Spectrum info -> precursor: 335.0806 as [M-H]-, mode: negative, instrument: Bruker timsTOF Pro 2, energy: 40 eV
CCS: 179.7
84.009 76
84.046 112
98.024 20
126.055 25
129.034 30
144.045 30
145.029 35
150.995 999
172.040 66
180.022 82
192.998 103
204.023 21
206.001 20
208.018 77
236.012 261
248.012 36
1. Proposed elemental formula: C16H17ClN2O4
2. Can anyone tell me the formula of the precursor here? C16H16ClN2O4-
3. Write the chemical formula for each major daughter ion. 180.022 C9H7ClNO-; 150.995 C8H4ClO-; 84.046 C4H6NO-
4. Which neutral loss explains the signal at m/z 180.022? C7H9NO3
5. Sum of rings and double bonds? 9
6. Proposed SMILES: O=C(NCC(O)CN1CCCC1=O)c1ccc(Cl)c2occc12
7. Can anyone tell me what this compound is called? 7-chloro-N-[2-hydroxy-3-(2-oxopyrrolidin-1-yl)propyl]-1-benzofuran-4-carboxamide
